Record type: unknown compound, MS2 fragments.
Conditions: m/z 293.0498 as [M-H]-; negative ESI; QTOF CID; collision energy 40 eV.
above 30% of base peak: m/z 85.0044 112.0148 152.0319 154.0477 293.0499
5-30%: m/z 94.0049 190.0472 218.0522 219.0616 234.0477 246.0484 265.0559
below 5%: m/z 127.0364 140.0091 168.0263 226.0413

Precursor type [M-H]-; M(neutral) = 293.0498 + 1.0073 = 294.0571 Da.
Accurate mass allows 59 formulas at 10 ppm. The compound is C12H8F2N4O3 (+2.1 ppm, 10 rings plus double bonds).
Identify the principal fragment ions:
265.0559 C11H7F2N4O2-, loss of carbon monoxide (CO)
154.0477 C8H6F2N-, loss of C4HN3O3
152.0319 C8H4F2N-, loss of C4H3N3O3
112.0148 C3H2N3O2-, loss of C9H5F2NO
94.0049 C3N3O-, loss of C9H7F2NO2
Product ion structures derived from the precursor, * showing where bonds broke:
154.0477 *N1CCc2c(F)cc(F)cc21
152.0319 *N1CCc2c(F)cc(F)cc21
112.0148 *c1n[nH]cc1[N+](=O)[O-]
94.0049 *c1n[nH]cc1[N+](*)=O
Conclusion: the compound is O=C(c1n[nH]cc1[N+](=O)[O-])N1CCc2c(F)cc(F)cc21, formula C12H8F2N4O3.
